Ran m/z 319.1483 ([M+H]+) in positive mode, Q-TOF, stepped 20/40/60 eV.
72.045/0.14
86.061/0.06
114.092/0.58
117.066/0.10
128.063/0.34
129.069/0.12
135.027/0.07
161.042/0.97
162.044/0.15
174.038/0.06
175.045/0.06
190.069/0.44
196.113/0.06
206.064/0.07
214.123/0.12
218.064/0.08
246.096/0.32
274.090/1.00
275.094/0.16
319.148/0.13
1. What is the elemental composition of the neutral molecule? C17H22N2O2S
2. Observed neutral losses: C2H7N (dimethylamine or ethylamine) to 274.090
3. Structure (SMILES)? CCc1sc(=O)n(CCCC(=O)N(C)C)c1-c1ccccc1
